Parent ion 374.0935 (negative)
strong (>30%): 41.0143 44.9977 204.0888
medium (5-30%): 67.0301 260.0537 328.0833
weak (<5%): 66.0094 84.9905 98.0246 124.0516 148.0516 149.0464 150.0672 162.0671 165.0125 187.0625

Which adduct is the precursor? [M+HCOO]-
Neutral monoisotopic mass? 329.0946
Possible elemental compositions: C23H11N3 (0.0 ppm), C9H21Cl2N7S (-1.0 ppm), C15H15N5O2S (+2.0 ppm); 29 CHNOPSFCl formulas within 5 ppm
Determine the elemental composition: C15H15N5O2S
RDB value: 11
Which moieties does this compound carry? amide; thiophene; pyrimidine
SMILES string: Cc1cc(OC2CN(C(=O)Cc3ccsc3)C2)n2ncnc2n1
Instrument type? Orbitrap ID-X, MSn scans merged into one pseudo-MS2
Which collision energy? merged NCE 15/20/40/60
